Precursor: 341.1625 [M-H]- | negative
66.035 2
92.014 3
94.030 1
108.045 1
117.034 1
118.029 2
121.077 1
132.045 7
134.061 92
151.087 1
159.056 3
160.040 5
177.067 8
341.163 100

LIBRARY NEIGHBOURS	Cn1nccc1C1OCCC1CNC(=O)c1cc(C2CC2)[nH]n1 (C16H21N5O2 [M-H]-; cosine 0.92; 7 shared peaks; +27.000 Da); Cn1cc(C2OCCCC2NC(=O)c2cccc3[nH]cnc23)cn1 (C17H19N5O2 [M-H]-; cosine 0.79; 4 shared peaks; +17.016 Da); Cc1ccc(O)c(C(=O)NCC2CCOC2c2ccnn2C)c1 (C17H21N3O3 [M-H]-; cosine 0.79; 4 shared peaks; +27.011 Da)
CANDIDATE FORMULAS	C15H31FO3S2 (-0.3 ppm), C12H28Cl2N6O (-1.1 ppm), C18H22N4O3 (+1.7 ppm), C14H26F3N2O2P (+4.0 ppm), C10H27ClN8OS (-5.6 ppm); 47 CHNOPSFCl formulas within 10 ppm
FORMULA	C18H22N4O3
FRAGMENTS	177.067 C9H9N2O2-; 160.040 C9H6NO2-; 134.061 C8H8NO-; 132.045 C8H6NO-
GROUPS	amide; pyridine; pyrazole
SMILES	Cn1cc(C2OCCC2CNC(=O)c2ccc(C3CC3)nc2O)cn1
INSTRUMENT	Bruker timsTOF Pro 2
COLLISION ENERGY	40 eV
CCS	183.7
